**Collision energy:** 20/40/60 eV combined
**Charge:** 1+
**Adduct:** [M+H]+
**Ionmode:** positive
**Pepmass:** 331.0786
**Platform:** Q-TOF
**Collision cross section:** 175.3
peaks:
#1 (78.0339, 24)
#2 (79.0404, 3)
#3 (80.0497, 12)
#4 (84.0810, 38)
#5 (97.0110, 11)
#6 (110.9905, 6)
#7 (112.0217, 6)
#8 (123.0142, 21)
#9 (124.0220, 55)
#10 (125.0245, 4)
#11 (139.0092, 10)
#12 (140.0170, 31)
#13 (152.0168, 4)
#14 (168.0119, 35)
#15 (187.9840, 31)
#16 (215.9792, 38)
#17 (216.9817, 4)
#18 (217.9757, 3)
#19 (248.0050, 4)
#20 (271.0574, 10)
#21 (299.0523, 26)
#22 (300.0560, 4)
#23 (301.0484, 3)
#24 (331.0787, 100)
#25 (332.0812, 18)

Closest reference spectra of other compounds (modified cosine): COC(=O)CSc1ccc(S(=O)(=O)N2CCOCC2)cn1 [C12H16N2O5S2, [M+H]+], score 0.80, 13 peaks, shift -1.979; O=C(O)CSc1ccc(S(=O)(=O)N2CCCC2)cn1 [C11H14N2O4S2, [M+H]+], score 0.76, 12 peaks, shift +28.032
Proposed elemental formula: C13H18N2O4S2
What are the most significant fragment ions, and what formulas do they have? 215.9792 C7H6NO3S2+; 124.0220 C6H6NS+; 84.0810 C5H10N+
Structure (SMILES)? COC(=O)CSc1ccc(S(=O)(=O)N2CCCCC2)cn1
Known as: methyl 2-{[5-(piperidine-1-sulfonyl)pyridin-2-yl]sulfanyl}acetate
